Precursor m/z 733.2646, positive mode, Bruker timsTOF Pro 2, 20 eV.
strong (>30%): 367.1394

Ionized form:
[2M+H]+
What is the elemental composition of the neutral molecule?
C17H17F3N4O2
